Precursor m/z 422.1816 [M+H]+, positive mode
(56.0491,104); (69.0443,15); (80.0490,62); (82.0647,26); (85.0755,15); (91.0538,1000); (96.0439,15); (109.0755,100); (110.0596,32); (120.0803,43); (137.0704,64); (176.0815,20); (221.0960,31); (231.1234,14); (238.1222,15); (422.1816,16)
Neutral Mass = 421.1750
Candidate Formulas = C17H24ClN9O2 (+0.4 ppm), C22H23N5O4 (-1.6 ppm), C13H30F2N5O4PS (+4.5 ppm); 65 CHNOPSFCl formulas within 5 ppm
Formula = C22H23N5O4
Fragments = 120.0803 C8H10N+, 91.0538 C7H7+, 80.0490 C5H6N+, 56.0491 C3H6N+
Diagnostic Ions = 91.0538 = benzyl/tropylium
Smiles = O=C(NCC(=O)N1CC(n2cc(COc3ccccc3)nn2)C1)OCc1ccccc1
Instrument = Orbitrap ID-X
Collision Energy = NCE 30
